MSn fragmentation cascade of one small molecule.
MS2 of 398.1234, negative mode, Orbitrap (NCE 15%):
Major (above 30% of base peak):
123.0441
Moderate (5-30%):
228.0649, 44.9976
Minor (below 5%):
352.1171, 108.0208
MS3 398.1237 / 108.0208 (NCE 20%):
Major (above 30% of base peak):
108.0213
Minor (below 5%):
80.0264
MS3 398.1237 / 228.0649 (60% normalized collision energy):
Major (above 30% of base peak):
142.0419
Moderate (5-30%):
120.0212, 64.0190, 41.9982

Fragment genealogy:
C21H20NO7-, minus C15H16NO5 gives C6H4O2-
C21H20NO7-, minus C8H10O4 gives C13H10NO3-
1. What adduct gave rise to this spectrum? [M+HCOO]-
2. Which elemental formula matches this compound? C20H19NO5
3. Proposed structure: COC(=O)c1ccc(C(=O)NCC#CCOc2ccccc2OC)cc1
